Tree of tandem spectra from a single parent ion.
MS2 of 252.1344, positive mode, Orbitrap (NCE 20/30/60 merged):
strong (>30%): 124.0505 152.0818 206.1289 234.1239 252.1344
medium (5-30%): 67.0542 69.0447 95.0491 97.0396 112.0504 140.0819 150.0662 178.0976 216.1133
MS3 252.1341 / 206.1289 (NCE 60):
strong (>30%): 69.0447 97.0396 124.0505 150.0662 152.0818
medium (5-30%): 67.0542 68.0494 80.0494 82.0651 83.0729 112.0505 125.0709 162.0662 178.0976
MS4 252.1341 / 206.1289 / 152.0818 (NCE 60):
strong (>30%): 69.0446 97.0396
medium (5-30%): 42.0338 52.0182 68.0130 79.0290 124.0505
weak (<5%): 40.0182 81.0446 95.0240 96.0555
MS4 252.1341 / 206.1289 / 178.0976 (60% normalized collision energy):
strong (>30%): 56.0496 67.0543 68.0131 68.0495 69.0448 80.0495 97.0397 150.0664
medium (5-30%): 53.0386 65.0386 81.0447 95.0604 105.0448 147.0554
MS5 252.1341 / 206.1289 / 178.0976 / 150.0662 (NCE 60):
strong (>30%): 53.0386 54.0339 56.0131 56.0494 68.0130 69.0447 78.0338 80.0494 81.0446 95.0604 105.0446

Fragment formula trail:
C12H18N3O3+, minus CH2O2 gives C11H16N3O+, minus C4H6 gives C7H10N3O+
C12H18N3O3+, minus CH2O2 gives C11H16N3O+, minus C2H4 gives C9H12N3O+, minus C2H4 gives C7H8N3O+
ADDUCT	[M+H]+
FORMULA	C12H17N3O3
SMILES	CCn1ccnc(N2CCC(C(=O)O)CC2)c1=O
